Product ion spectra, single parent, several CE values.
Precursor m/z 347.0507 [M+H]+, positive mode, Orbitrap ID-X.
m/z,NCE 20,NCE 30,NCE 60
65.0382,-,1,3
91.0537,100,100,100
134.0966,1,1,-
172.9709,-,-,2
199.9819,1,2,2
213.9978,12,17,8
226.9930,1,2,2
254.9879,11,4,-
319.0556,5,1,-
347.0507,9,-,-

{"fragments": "254.9879 C8H8BrN4O+; 213.9978 C7H9BrN3+; 91.0537 C7H7+", "formula": "C15H15BrN4O", "smiles": "C1(=O)CN(c2ncc(Br)cn2)CCN1Cc1ccccc1", "name": "1-Benzyl-4-(5-bromopyrimidin-2-yl)piperazin-2-one"}
